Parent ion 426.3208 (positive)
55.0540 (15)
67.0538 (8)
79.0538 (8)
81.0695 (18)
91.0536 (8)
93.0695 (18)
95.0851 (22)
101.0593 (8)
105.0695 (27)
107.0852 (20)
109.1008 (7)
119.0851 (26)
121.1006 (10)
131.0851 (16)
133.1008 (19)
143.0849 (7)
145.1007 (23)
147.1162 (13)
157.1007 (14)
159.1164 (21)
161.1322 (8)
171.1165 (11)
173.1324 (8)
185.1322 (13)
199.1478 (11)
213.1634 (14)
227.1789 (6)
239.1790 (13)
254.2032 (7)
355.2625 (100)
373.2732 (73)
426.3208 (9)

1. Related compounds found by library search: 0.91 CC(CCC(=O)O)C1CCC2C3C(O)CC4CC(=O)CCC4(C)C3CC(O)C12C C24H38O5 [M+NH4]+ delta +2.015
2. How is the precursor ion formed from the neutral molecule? [M+NH4]+
3. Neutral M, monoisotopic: 408.2876
4. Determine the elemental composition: C24H40O5
5. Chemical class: Lipids and lipid-like molecules > Steroids and steroid derivatives > Bile acids, alcohols and derivatives
6. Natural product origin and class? Terpenoids / Steroids / Cholane steroids
7. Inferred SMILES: C1(C(C)CCC(=O)O)CCC2C3C(O)CC4CC(O)CCC4(C)C3CC(O)C12C
8. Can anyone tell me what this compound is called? cholic acid
9. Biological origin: Homo sapiens, Caenorhabditis elegans
10. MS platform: Orbitrap ID-X
11. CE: merged NCE 15/20/60
